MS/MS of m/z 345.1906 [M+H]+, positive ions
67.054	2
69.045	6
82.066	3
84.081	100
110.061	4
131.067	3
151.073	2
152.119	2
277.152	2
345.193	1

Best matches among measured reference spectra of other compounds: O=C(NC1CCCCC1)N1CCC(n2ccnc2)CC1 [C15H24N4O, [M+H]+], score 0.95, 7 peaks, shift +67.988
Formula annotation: C16H23F3N4O
Q: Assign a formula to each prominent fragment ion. 110.061 C6H8NO+; 84.081 C5H10N+; 69.045 C3H5N2+
Compound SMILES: O=C(NC1CCC(C(F)(F)F)CC1)N1CCC(n2ccnc2)CC1
Which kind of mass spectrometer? Bruker timsTOF Pro 2
Energy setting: 40 eV
CCS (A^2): 182.0
